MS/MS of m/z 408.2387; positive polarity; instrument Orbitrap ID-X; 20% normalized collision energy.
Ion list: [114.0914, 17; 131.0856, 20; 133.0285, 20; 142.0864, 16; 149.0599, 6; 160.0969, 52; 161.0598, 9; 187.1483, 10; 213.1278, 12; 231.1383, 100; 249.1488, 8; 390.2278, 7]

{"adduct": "[M+H]+", "neutral_mass": "407.2308", "formula": "C22H33NO6", "class": "Organoheterocyclic compounds / Naphthofurans", "np_class": "Terpenoids / Sesquiterpenoids / Drimane sesquiterpenoids", "smiles": "CC(=O)NC(C(=O)OC1CCC(C)(C)C2CC=C3C(=O)OCC3(O)C12C)C(C)C", "name": "Berkedrimane B", "reported_from": "Penicillium solitum"}
